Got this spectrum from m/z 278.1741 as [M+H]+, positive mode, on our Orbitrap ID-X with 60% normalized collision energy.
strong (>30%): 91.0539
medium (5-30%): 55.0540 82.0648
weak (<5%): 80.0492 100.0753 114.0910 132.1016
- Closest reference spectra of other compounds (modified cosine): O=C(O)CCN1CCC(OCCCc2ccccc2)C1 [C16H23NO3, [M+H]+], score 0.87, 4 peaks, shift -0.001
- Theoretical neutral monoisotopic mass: 277.1678
- Which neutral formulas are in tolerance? C10H24N5O2P (+0.2 ppm), C11H24ClN5O (-0.4 ppm), C9H20FN7O2 (+2.1 ppm), C14H25F2NS (-2.7 ppm), C16H23NO3 (-3.5 ppm)
- Which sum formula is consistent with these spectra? C16H23NO3
- Loss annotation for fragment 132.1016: C10H10O
- Best-matching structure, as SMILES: CCC(C(=O)N1CC(OC)CC1CO)c1ccccc1
